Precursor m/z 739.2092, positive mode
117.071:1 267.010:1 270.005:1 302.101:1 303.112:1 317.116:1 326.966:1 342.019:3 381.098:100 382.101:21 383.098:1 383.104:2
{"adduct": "[2M+Na]+", "formula": "C17H18N4O3S", "precursor_ion": "C34H36N8NaO6S2+", "smiles": "c1(C)c(C)[nH]c2ncnc(NC(=O)c3cccc(CS(C)(=O)=O)c3)c12", "instrument": "Bruker timsTOF Pro 2", "collision_energy": "stepped 20/40/60 eV", "ccs": "252.9"}
